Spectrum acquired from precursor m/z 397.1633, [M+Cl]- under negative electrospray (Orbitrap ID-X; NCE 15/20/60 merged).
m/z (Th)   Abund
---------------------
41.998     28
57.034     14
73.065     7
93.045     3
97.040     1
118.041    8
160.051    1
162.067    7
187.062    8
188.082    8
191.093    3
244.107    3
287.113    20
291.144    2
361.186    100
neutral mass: 362.1954
candidate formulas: C16H28F2N4OS (-3.6 ppm), C10H27FN6O7 (+3.8 ppm), C18H26N4O4 (-4.2 ppm), C11H26ClF3N8 (+5.0 ppm); 23 CHNOPSFCl formulas within 5 ppm
formula: C18H26N4O4
fragments: 361.186 C18H25N4O4-; 287.113 C14H15N4O3-; 188.082 C10H10N3O-; 187.062 C9H7N4O-; 162.067 C8H8N3O-; 118.041 C6H4N3-; 57.034 C3H5O-; 41.998 CNO-
smiles: c1cnc(NC(=O)C(C)C)c(C(=O)NC2CN(C(=O)OC(C)(C)C)C2)c1
